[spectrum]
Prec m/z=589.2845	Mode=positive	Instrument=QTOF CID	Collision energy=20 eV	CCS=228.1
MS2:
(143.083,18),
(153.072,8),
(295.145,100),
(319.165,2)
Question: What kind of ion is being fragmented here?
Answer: [2M+H]+
Question: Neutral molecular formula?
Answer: C15H19FN2O3
Question: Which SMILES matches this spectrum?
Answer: COc1ccc(F)cc1C(C)NC(=O)C1CC(=O)N(C)C1
